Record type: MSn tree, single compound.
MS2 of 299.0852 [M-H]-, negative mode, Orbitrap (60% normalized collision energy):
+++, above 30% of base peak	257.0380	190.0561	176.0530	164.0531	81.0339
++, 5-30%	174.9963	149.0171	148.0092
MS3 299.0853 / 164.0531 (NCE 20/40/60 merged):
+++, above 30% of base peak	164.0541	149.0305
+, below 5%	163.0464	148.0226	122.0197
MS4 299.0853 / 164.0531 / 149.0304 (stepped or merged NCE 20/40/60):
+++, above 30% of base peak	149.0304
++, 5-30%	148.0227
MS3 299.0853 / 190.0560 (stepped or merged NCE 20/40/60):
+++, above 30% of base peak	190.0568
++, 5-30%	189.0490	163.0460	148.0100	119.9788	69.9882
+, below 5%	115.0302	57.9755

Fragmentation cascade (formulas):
C16H15N2O2S-, minus C7H5NO2 gives C9H10NS-, minus CH3 gives C8H7NS-
C16H15N2O2S-, minus C6H5O2 gives C10H10N2S-
Formula	C16H16N2O2S
Smiles	Cc1ccc(C(=O)Nc2sc3c(c2C#N)CCC(C)C3)o1
